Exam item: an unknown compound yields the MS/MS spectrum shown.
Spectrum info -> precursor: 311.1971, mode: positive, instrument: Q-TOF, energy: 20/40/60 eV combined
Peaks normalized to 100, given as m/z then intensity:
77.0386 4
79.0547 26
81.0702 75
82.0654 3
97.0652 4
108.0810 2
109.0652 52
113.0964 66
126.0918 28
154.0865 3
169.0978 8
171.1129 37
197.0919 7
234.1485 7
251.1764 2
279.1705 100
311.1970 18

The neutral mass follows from [M+H]+ as 311.1971 - 1.0073 = 310.1898 Da.
Note: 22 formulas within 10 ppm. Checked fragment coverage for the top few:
C9H26N8O2S -0.4 ppm, 76%
C16H26N2O4 +1.8 ppm, 100%
C10H27N6O3P +5.2 ppm, 82%
Assigned: C16H26N2O4; ppm error +1.8; rings + double bonds 5.
Reading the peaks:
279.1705 C15H23N2O3+, loss of methanol (CH4O)
171.1129 C8H15N2O2+, loss of C8H12O2
126.0918 C7H12NO+, loss of C9H15NO3
113.0964 C7H13O+, loss of C9H14N2O3
109.0652 C7H9O+, loss of C9H18N2O3
81.0702 C6H9+, loss of C10H18N2O4
79.0547 C6H7+, loss of C10H20N2O4
Structure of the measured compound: (3aR,7aR)-2-(1-methoxycyclohexanecarbonyl)-octahydropyrano[3,4-c]pyrrole-7a-carboxamide, C16H26N2O4, COC1(C(=O)N2CC3COCCC3(C(N)=O)C2)CCCCC1.
